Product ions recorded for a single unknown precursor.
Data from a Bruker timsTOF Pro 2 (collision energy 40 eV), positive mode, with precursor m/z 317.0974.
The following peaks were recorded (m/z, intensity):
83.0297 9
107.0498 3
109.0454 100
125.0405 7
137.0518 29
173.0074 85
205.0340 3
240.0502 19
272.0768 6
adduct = [M+H]+
formula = C13H17FN2O4S
rdbe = 6
smiles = COC1CC(C(N)=O)N(S(=O)(=O)c2cc(C)ccc2F)C1
